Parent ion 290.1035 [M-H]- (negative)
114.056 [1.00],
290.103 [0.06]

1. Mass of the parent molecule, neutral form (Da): 291.1107
2. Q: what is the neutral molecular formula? C15H17NO5
3. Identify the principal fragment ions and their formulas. 114.056 C5H8NO2-
4. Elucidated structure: O=C(O)C1CCCN1C(=O)Cc1ccc2c(c1)OCCO2
5. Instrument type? Orbitrap ID-X
6. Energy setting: 20% (normalized)
